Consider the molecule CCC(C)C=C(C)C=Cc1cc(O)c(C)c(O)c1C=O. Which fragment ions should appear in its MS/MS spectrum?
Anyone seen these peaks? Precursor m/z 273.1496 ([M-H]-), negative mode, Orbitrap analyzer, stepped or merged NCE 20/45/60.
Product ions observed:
mz_values = { 273.1483,229.0864,201.0554,243.1018,215.0708,175.0399,245.1540,214.0630,173.0607,201.0915,185.0967,136.0531 };
intensity_values = { 100.0,21.9,9.6,7.6,6.7,5.3,5.0,3.9,3.7,2.1,2.1,2.0 };
